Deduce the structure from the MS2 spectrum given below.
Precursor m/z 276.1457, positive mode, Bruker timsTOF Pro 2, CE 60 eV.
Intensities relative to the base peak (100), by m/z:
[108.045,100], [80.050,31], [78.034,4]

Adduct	[M+H]+
Formula	C13H17N5O2
Groups	amide, methoxy, pyrrolidine
Smiles	COC1CN(C(=O)c2cccn2C)CC1c1c[nH]nn1
